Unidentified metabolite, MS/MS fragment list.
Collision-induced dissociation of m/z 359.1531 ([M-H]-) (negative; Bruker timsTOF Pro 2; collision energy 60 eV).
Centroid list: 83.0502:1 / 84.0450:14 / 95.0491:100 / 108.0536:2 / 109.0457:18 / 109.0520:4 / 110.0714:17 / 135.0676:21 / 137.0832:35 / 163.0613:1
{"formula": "C18H21FN4O3", "name": "7-[4-(3-fluorophenyl)-3-methylbutanoyl]-3-methyl-5H,6H,7H,8H-[1,2,4]triazolo[4,3-a]pyrazine-6-carboxylic acid", "smiles": "Cc1nnc2n1CC(C(=O)O)N(C(=O)CC(C)Cc1cccc(F)c1)C2"}
